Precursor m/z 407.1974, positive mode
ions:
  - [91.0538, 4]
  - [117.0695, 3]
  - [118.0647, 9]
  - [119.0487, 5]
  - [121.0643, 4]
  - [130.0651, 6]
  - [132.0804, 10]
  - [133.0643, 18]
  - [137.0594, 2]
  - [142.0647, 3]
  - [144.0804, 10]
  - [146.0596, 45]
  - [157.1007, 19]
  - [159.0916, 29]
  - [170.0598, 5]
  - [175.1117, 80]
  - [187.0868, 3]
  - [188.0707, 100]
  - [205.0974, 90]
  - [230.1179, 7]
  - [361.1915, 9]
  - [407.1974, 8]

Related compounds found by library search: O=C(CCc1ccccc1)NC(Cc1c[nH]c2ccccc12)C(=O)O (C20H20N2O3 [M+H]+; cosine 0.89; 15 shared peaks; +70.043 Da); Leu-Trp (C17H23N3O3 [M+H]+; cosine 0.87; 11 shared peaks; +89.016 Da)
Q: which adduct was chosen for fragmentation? [M+H]+
Formula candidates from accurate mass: C18H32Cl2N4O2 (-0.3 ppm), C21H27FN2O5 (-0.7 ppm), C21H33ClF2OS (-1.8 ppm), C24H26N2O4 (+2.1 ppm), C18H28F2N2O6 (-3.5 ppm); 54 CHNOPSFCl formulas within 5 ppm
Which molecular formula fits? C24H26N2O4
Peak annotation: 205.0974 C11H13N2O2+; 188.0707 C11H10NO2+; 175.1117 C12H15O+
Identify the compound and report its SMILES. CC1(C)CCc2cc(CC(=O)NC(Cc3c[nH]c4ccccc34)C(=O)O)ccc2O1
Proper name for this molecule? N-((2,2-dimethyl-3,4-dihydro-2H-1-benzopyran-6-yl)acetyl)-L-tryptophan
MS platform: Orbitrap ID-X
CE: NCE 20/30/60 merged
